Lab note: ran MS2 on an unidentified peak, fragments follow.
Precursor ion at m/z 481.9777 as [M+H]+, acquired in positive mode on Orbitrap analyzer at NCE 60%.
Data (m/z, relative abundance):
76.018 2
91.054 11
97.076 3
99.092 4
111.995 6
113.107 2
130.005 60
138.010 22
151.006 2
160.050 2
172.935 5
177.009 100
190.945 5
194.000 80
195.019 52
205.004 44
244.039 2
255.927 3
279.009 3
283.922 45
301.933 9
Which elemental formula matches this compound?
C18H14BrCl2N5O2
Which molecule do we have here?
Chlorantraniliprole
Translate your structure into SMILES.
CNC(=O)c1cc(Cl)cc(C)c1NC(=O)c1cc(Br)nn1-c1ncccc1Cl
